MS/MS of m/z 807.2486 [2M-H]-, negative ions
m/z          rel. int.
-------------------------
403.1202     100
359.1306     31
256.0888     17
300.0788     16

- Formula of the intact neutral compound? C22H17FN4O3
- Unsaturation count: 16
- Putative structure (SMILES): O=C(O)C1CCC(c2nc3cc(F)ccc3c3nc(=O)c(-c4ccccc4)nn23)C1
- Compound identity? 3-{9-fluoro-2-oxo-3-phenyl-2H-[1,2,4]triazino[2,3-c]quinazolin-6-yl}cyclopentane-1-carboxylic acid
- Instrument: Bruker timsTOF Pro 2
- Collision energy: 40 eV
- Collision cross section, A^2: 261.3
